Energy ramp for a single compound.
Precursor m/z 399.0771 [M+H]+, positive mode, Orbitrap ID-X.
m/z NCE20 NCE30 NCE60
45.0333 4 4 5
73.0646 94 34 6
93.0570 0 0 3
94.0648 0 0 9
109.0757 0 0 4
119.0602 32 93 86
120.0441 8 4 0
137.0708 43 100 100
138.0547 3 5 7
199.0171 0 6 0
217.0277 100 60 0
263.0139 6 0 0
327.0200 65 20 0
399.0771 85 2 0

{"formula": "C17H19ClN2O5S", "smiles": "c1cc(C(=O)NS(=O)(=O)c2cc(Cl)ccc2OC(C)COC)cc(C)n1"}
